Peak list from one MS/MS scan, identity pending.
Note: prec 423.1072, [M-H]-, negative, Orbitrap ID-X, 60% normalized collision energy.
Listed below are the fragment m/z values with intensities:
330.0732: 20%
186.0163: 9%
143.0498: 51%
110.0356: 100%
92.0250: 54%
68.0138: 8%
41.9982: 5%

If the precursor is [M-H]-, then M = 423.1072 + 1.0073 = 424.1145 Da.
Mass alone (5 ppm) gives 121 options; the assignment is C22H15F3N4O2, error -0.6 ppm, RDBE 16.
Can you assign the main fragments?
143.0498 C10H7O-, loss of C12H7F3N4O
110.0356 C4H4N3O-, loss of C18H10F3NO
92.0250 C4H2N3-, loss of C18H12F3NO2
41.9982 CNO-, loss of C21H14F3N3O; cyanate
Our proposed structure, Nc1nccc(Oc2ccc3c(C(=O)Nc4cccc(C(F)(F)F)c4)cccc3c2)n1, matches the formula C22H15F3N4O2.
